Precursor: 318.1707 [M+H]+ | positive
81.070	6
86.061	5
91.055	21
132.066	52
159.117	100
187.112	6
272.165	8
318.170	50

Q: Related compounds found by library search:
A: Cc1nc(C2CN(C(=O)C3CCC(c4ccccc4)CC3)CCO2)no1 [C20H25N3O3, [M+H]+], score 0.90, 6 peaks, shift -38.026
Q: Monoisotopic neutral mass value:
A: 317.1627
Q: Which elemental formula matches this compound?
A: C18H23NO4
Q: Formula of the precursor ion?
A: C18H24NO4+
Q: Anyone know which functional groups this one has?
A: carboxylic acid, amide, benzene ring, morpholine
Q: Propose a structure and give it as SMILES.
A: C1(C(=O)O)CN(C(=O)C2CCC(c3ccccc3)CC2)CCO1
Q: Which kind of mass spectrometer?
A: Bruker timsTOF Pro 2
Q: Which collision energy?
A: 20 eV
Q: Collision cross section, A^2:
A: 178.7
